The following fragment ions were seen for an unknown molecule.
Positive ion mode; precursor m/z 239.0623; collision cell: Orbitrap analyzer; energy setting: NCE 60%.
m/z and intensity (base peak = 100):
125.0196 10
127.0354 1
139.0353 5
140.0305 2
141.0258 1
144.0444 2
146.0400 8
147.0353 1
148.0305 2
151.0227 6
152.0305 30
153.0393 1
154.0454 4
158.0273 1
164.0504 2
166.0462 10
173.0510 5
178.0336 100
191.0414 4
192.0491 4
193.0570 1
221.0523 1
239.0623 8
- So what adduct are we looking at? [M+H]+
- Fragment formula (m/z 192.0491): C10H6F2N2+
- m/z 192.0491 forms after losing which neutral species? CH3O2
- Neutral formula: C11H8F2N2O2
- Which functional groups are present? carboxylic acid; benzene ring; pyrazole; aryl fluoride
- Propose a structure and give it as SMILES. Cc1cc(C(=O)O)nn1-c1ccc(F)cc1F
- Can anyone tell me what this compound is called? 1-(2,4-difluorophenyl)-5-methyl-1H-pyrazole-3-carboxylic acid
